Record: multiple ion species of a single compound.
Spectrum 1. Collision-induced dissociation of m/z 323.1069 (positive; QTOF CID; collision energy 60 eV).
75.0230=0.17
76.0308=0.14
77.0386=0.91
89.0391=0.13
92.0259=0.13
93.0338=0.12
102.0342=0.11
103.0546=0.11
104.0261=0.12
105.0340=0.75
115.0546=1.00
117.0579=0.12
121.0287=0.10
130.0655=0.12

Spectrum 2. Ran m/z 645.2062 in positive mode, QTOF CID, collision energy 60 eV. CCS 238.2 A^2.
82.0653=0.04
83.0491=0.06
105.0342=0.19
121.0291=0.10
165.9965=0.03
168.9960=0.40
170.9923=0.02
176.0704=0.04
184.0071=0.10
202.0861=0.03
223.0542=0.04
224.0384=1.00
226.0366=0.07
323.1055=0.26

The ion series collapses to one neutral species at 322.0996 from 323.1069 as [M+H]+; 322.0995 from 645.2062 as [2M+H]+.
FORMULA	C15H18N2O4S
FRAGMENTS	from the [2M+H]+ precursor, 224.0384 C10H10NO3S+, 184.0071 C7H6NO3S+, 168.9960 C7H5O3S+, 105.0342 C7H5O+, 83.0491 C5H7O+
SMILES	C=CCNS(=O)(=O)c1cccc(C(=O)N2C3COCC2C3)c1
NAME	3-{3-oxa-6-azabicyclo[3.1.1]heptane-6-carbonyl}-N-(prop-2-en-1-yl)benzene-1-sulfonamide
